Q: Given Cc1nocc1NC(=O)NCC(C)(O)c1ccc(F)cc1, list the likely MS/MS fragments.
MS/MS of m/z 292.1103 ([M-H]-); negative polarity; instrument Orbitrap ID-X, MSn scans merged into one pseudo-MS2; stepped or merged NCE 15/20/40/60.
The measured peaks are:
Ion m/z	abundance	Ion
292.1108	8	C14H15FN3O3-
251.0830	65
194.0614	27
137.0403	9	C8H6FO-
113.0353	9	C4H5N2O2-
99.0197	100
95.0300	8	C6H4F-
41.9982	87	CNO-
